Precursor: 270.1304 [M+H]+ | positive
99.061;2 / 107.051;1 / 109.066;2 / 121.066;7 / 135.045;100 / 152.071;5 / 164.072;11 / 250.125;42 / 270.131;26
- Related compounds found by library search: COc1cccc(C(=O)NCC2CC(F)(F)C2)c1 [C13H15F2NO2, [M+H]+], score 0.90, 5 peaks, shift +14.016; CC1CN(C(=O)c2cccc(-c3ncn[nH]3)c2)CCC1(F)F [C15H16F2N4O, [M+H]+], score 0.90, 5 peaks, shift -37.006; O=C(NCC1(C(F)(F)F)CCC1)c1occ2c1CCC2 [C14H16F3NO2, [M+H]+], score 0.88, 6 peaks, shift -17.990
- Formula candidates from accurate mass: C9H23N3O2S2 (-0.2 ppm), C14H17F2NO2 (+1.4 ppm), C9H18ClF2N5 (+4.6 ppm), C7H20N5O4P (-8.1 ppm); 17 CHNOPSFCl formulas within 10 ppm
- What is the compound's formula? C14H17F2NO2
- Assign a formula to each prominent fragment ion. 250.125 C14H17FNO2+, 164.072 C9H10NO2+, 135.045 C8H7O2+
- Determine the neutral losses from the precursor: FH (hydrogen fluoride) to 250.125
- Fingerprint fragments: 135.045 = methylenedioxybenzyl or methoxybenzoyl
- Annotated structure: C1CCC(CNC(=O)c2cccc(OC)c2)C1(F)F
- Which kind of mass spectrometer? Bruker timsTOF Pro 2
- Which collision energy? 20 eV
- Collision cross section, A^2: 159.1
